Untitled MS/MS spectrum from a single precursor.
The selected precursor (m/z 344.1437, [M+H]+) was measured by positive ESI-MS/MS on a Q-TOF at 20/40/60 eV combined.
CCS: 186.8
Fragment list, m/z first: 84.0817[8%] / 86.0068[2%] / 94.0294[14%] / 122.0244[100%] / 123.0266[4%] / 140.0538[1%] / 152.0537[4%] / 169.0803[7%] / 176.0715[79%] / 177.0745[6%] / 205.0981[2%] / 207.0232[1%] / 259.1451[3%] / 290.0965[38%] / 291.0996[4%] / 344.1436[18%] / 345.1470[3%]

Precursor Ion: C18H22N3O2S+
Formula: C18H21N3O2S
Rdbe: 10
Groups: amide, pyridine, piperidine, thiazole
Name: 2-(cyclopropylmethoxy)-5-[2-(1,3-thiazol-2-yl)piperidine-1-carbonyl]pyridine
Smiles: O=C(c1ccc(OCC2CC2)nc1)N1CCCCC1c1nccs1
